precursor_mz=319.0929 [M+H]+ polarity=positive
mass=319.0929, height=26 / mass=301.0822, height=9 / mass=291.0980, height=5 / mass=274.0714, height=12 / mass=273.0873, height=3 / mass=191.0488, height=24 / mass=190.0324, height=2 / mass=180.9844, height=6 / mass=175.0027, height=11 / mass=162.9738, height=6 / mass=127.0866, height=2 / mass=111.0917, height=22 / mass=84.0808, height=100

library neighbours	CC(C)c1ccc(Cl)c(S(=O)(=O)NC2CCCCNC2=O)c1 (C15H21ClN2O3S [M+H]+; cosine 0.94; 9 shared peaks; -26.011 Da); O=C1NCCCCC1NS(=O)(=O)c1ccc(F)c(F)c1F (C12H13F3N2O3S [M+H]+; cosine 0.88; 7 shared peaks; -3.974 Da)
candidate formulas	C13H14ClF3N4 (-0.9 ppm), C13H16F2N2O3S (+2.1 ppm), C9H15N6O5P (+4.6 ppm), C8H17ClF2N6OS (+4.7 ppm); 38 CHNOPSFCl formulas within 5 ppm
formula	C13H16F2N2O3S
fragments	301.0822 C13H15F2N2O2S+, 291.0980 C12H17F2N2O2S+, 274.0714 C12H14F2NO2S+, 273.0873 C12H15F2N2OS+, 191.0488 C6H11N2O3S+, 175.0027 C7H5F2OS+, 111.0917 C6H11N2+, 84.0808 C5H10N+
groups	lactam; sulfonamide; benzene ring; aryl fluoride
smiles	Cc1cc(F)c(S(=O)(=O)NC2CCCCNC2=O)cc1F
instrument	Orbitrap ID-X
collision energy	NCE 20%
